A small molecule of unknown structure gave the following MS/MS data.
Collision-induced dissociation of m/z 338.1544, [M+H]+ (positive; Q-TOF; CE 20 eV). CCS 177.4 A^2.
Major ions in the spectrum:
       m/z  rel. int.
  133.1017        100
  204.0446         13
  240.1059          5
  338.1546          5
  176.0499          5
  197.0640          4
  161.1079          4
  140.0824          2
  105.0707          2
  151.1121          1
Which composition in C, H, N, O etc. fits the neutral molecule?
C16H23N3O3S
Which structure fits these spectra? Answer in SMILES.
CCc1noc(CN(C)S(=O)(=O)c2c(C)c(C)cc(C)c2C)n1
